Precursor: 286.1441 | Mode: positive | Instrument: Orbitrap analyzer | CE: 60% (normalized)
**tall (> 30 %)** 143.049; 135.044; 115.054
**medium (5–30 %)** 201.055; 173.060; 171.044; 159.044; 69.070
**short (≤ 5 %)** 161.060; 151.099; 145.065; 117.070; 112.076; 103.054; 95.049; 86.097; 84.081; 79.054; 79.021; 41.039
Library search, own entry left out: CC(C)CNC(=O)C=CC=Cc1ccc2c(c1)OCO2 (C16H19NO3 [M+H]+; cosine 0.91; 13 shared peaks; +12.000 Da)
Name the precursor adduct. [M+H]+
Formula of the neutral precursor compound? C17H19NO3
Calculate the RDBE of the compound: 9
Which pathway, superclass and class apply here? Alkaloids > Lysine alkaloids > Piperidine alkaloids
Q: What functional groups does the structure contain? amide, benzene ring, piperidine
Name: piperine
Top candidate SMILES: C1CCCCN1C(=O)C=CC=Cc1ccc2c(c1)OCO2
Dominant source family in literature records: Piperaceae
